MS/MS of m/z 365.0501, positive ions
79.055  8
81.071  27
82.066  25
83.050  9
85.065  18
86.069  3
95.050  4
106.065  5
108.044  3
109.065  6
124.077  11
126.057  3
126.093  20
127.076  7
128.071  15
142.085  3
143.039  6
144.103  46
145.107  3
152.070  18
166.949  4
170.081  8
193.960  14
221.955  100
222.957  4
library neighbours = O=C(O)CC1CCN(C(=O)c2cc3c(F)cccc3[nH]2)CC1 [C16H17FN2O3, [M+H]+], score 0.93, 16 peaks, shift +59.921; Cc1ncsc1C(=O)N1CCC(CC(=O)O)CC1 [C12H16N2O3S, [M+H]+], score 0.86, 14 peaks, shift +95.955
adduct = [M+H]+
formula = C16H17BrN2O3
precursor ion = C16H18BrN2O3+
fragments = 221.955 C9H5BrNO+; 144.103 C7H14NO2+; 81.071 C6H9+
groups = carboxylic acid, amide, benzene ring, indole, piperidine, aryl bromide
smiles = O=C(O)CC1CCN(C(=O)c2cc3cc(Br)ccc3[nH]2)CC1
instrument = Bruker timsTOF Pro 2
collision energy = 40 eV
ccs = 182.0
